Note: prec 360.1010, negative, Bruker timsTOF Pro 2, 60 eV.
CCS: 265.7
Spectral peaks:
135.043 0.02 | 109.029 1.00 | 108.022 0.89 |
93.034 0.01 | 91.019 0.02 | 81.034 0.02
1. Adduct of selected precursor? [M-H]-
2. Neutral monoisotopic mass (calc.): 361.1081
3. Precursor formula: C19H19ClNO4-
4. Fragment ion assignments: 109.029 C6H5O2-
5. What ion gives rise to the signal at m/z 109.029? C6H5O2-
6. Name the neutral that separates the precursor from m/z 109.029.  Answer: C13H14ClNO2
7. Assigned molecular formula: C19H20ClNO4
8. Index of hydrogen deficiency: 10
9. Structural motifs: carboxylic acid, tertiary amine, benzene ring, aryl chloride
10. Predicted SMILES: CCN(Cc1c(Cl)cccc1C(=O)O)CC1COc2ccccc2O1
